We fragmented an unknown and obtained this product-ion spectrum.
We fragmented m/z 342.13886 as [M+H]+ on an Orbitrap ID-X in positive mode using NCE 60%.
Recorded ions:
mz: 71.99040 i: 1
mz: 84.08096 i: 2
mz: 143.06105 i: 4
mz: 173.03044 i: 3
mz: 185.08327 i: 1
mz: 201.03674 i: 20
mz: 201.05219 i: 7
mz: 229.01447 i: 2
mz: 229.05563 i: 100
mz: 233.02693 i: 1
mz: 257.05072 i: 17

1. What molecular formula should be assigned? C17H19N5OS
2. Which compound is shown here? 5-methyl-3-{[2-oxo-2-(1-piperidinyl)ethyl]sulfanyl}-5H-[1,2,4]triazino[5,6-b]indole
3. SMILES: Cn1c2ccccc2c2nnc(SCC(=O)N3CCCCC3)nc21
